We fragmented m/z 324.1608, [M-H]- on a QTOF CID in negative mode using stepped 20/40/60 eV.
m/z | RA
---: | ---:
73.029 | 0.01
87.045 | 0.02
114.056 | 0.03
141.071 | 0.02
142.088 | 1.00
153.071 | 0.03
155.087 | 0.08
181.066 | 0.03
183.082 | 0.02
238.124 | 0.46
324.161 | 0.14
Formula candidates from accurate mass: C20H23NO3 (+0.9 ppm), C15H26F3NOS (-2.0 ppm), C13H28NO6P (+8.2 ppm), C18H22F3NO (+8.4 ppm); 31 CHNOPSFCl formulas within 10 ppm
Provide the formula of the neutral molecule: C20H23NO3
Q: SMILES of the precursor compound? CC(CN(C(=O)CCc1ccc2ccccc2c1)C1CC1)C(=O)O
